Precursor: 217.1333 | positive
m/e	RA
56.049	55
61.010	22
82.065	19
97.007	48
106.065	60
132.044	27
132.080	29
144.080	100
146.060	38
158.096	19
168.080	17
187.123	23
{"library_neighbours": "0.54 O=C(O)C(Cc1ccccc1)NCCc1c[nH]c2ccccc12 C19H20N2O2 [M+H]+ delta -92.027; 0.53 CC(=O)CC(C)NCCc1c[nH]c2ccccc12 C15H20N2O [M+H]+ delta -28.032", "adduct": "[M+H]+", "formula": "C13H16N2O", "smiles": "O=C1Nc2ccccc2CC12CCNCC2", "instrument": "Orbitrap ID-X", "collision_energy": "NCE 60%"}
